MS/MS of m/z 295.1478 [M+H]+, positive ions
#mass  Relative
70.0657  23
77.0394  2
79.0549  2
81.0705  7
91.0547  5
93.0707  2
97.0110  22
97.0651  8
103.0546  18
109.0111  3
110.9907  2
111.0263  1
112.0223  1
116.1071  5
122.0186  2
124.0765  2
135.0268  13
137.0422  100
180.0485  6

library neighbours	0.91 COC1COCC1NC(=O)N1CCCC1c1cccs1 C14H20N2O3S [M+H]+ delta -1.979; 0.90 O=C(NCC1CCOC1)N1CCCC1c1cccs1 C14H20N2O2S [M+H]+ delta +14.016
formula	C15H22N2O2S
precursor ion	C15H23N2O2S+
fragments	137.0422 C8H9S+; 135.0268 C8H7S+; 97.0651 C6H9O+; 97.0110 C5H5S+; 70.0657 C4H8N+
smiles	O=C(NCCC1CCCO1)N1CCCC1c1cccs1
instrument	Bruker timsTOF Pro 2
collision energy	40 eV
ccs	165.9
